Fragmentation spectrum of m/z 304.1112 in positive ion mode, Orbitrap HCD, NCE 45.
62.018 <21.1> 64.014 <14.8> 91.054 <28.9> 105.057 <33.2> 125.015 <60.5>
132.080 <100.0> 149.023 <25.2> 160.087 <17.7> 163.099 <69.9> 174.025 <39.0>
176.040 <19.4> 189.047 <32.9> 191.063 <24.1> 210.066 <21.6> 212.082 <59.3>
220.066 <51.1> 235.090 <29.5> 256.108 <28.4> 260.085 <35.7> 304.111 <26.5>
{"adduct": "[M+H]+", "candidate_formulas": "C15H17N3O2S (-0.7 ppm), C9H16F3N3O5 (-0.9 ppm), C8H17N9S2 (-3.0 ppm), C8H20ClFN5O2P (+4.0 ppm), C8H14FN9OS (+4.3 ppm); 23 CHNOPSFCl formulas within 5 ppm", "formula": "C15H17N3O2S", "fragments": "220.066 C11H12N2OS+, 174.025 C9H6N2S+, 132.080 C9H10N+", "groups": "methoxy; benzene ring; furan", "smiles": "COc1ccc(C(C)=NNC(=S)NCc2ccco2)cc1"}
